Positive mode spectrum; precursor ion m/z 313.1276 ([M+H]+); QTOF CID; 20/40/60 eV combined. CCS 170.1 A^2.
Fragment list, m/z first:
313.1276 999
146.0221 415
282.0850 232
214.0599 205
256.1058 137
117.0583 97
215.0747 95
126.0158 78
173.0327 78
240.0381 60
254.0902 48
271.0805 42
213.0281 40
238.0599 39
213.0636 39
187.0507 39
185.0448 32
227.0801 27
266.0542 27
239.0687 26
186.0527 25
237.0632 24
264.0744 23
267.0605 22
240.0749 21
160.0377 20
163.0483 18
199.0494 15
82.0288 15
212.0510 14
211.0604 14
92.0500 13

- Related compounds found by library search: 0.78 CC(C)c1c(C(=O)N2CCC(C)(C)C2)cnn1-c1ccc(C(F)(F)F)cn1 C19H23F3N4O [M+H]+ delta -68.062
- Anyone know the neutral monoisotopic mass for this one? 312.1198
- Provide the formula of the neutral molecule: C14H15F3N4O
- For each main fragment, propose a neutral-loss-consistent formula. 282.0850 C13H11F3N3O+, 256.1058 C12H13F3N3+, 240.0381 C10H5F3N3O+, 214.0599 C9H7F3N3+, 146.0221 C6H3F3N+
- So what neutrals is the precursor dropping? CH5N (methylamine) to 282.0850
- Identity: N-methyl-5-(propan-2-yl)-1-[5-(trifluoromethyl)pyridin-2-yl]-1H-pyrazole-4-carboxamide
- Report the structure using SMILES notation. CNC(=O)c1cnn(-c2ccc(C(F)(F)F)cn2)c1C(C)C
